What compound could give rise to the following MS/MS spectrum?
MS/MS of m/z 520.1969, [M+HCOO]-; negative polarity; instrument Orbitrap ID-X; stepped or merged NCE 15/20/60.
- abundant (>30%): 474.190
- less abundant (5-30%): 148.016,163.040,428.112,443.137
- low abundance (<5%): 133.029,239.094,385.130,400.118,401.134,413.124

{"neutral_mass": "475.1995", "precursor_ion": "C29H30NO8-", "fragments": "474.190 C28H28NO6-, 443.137 C26H21NO6-", "neutral_losses": "CH2O2 (formic acid from the adduct) to 474.190", "formula": "C28H29NO6", "rdbe": "15", "groups": "amide, methoxy, benzene ring", "smiles": "COc1cc(C=Cc2ccc(NC(=O)C=Cc3cc(OC)c(OC)c(OC)c3)cc2)cc(OC)c1", "name": "STAT3-IN-1"}
